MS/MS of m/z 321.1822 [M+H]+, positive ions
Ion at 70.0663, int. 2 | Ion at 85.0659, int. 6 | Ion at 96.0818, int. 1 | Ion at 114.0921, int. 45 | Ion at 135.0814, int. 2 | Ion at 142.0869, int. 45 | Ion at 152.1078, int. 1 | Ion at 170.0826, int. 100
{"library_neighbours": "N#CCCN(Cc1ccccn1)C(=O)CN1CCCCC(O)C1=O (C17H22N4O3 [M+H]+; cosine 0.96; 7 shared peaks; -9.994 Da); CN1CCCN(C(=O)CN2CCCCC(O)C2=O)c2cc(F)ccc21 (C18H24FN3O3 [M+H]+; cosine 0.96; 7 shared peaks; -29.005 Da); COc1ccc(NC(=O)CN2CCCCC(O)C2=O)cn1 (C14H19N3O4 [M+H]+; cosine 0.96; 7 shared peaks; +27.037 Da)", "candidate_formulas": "C16H29ClO4 (-1.6 ppm), C17H24N2O4 (+4.1 ppm), C13H26FN4O2P (-8.8 ppm); 28 CHNOPSFCl formulas within 10 ppm", "formula": "C17H24N2O4", "fragments": "170.0826 C8H12NO3+; 142.0869 C7H12NO2+; 114.0921 C6H12NO+; 85.0659 C5H9O+", "groups": "amide, lactam, alcohol, methoxy, benzene ring", "smiles": "COc1ccccc1CCNC(=O)CN1CCCCC(O)C1=O", "instrument": "Bruker timsTOF Pro 2", "collision_energy": "stepped 20/40/60 eV", "ccs": "175.8"}
